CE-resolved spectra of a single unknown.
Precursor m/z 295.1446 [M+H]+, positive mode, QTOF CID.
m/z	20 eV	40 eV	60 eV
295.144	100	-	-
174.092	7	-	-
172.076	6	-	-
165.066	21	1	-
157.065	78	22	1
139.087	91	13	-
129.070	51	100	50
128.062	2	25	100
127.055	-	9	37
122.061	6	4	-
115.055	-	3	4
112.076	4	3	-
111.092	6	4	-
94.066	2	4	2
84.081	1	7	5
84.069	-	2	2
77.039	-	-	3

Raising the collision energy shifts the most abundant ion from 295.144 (C18H19N2O2+) to 128.062 (C10H8+).
fragments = 165.066 C8H9N2O2+; 157.065 C11H9O+; 139.087 C7H11N2O+; 129.070 C10H9+; 128.062 C10H8+; 127.055 C10H7+
formula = C18H18N2O2
smiles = O=C(Nc1noc2c1CCCC2)C1C2Cc3ccccc3C21
